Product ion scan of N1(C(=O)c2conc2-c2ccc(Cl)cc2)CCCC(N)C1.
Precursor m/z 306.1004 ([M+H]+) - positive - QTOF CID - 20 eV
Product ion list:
- high, 30-100%: 206.0012 289.0747 306.1018
- mid, 5-30%: 84.0812 178.0063
- low, 0-5%: 101.1080
CCS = 174.4
